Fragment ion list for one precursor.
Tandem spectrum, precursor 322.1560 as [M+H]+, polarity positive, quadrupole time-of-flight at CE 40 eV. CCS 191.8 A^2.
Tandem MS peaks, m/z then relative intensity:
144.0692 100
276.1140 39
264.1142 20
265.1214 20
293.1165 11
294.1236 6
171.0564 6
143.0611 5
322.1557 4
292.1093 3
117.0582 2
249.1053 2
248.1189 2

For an [M+H]+ ion, the uncharged species has mass 322.1560 - 1.0073 = 321.1487 Da.
Q: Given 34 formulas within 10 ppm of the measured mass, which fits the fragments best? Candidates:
C17H24NO3P -2.0 ppm, 95%
C19H19N3O2 +3.1 ppm, 100%
C9H17F2N9O2 +4.3 ppm, 98%
C12H16FN9O +7.9 ppm, 100%
C12H24FN5S2 +9.4 ppm, 96%
Tied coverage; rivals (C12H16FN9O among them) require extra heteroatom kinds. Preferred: C19H19N3O2, +3.1 ppm, RDBE 12.
Interpretation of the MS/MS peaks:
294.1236 C17H16N3O2+, loss of ethylene (C2H4)
293.1165 C17H15N3O2+, loss of C2H5
276.1140 C17H14N3O+, loss of ethanol (C2H6O)
264.1142 C16H14N3O+, loss of C3H6O
144.0692 C9H8N2+, loss of C10H12NO2
Structural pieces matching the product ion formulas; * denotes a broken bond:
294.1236 *Oc1cc(C)ccc1NC(=O)c1cccc(-n2ccnc2)c1
293.1165 *Oc1cc(C)ccc1NC(=O)c1cccc(-n2ccnc2)c1
276.1140 *c1cc(C)ccc1NC(=O)c1cccc(-n2ccnc2)c1
264.1142 *c1ccc(NC(=O)c2cccc(-n3ccnc3)c2)c(*)c1
Pretty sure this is CCOc1cc(C)ccc1NC(=O)c1cccc(-n2ccnc2)c1 - formula checks out as C19H19N3O2.
